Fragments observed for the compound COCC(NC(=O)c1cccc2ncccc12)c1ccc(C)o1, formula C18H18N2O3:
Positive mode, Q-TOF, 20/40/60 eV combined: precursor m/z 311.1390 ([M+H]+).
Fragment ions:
M/Z: 77.039, 79.054, 97.065, 103.055, 109.065, 128.050, 129.058, 130.066, 139.076, 155.061, 156.053, 158.061, 173.072, 229.098, 238.087, 311.140
rel_int: 3, 2, 3, 3, 9, 10, 16, 29, 30, 14, 6, 13, 100, 5, 2, 76
